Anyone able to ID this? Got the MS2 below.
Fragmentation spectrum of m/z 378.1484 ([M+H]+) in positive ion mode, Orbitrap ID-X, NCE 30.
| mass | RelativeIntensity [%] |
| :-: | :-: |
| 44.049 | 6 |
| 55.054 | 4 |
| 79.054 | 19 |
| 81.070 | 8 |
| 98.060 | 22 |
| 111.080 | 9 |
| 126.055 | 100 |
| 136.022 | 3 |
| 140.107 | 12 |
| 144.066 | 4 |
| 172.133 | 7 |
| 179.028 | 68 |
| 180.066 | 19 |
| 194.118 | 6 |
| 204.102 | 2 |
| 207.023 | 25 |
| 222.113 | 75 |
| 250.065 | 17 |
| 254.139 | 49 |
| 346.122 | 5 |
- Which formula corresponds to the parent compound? C18H23N3O4S
- Tentative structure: C12CCC(OC)CC1N(C(=O)CCc1nc(-c3cccs3)no1)CCO2
